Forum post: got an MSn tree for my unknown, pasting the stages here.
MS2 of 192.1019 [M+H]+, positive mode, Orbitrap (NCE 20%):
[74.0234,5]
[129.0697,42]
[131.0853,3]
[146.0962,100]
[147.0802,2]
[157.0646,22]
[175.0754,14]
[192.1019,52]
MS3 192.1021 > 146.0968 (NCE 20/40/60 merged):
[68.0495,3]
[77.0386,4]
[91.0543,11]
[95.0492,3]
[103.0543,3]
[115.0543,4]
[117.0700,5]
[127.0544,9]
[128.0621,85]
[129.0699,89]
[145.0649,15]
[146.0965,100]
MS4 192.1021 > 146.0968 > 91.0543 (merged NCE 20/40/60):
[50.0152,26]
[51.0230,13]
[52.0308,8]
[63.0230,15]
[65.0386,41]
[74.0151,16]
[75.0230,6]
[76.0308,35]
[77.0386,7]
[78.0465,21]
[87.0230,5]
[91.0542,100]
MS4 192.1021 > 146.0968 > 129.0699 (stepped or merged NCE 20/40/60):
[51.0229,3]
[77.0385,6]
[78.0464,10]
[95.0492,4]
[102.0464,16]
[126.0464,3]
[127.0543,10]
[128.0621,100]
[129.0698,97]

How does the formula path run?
C11H14NO2+ -(CH2O2)-> C10H12N+ -(C3H5N)-> C7H7+
C11H14NO2+ -(CH2O2)-> C10H12N+ -(H3N)-> C10H9+
formula	C11H13NO2
smiles	O=C(O)C1CCC(c2ccccc2)N1
